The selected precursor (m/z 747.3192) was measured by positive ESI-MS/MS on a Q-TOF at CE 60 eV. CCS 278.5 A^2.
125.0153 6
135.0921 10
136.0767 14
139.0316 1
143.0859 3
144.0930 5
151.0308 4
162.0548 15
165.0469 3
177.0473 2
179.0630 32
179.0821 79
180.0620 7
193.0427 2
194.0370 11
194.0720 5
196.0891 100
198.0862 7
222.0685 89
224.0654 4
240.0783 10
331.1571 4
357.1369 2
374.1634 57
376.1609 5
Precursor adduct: [2M+H]+
Candidate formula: C20H24ClN3O2
Q: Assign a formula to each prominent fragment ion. 374.1634 C20H25ClN3O2+; 222.0685 C12H13ClNO+; 196.0891 C11H15ClN+; 194.0370 C10H9ClNO+; 179.0821 C9H11N2O2+; 179.0630 C11H12Cl+; 162.0548 C9H8NO2+; 136.0767 C8H10NO+
List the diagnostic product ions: 125.0153 = chlorobenzyl
Propose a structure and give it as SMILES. CCc1c(C(=O)N2CCC(c3ccc(Cl)cc3)CC2)[nH]c(C)c1C(N)=O
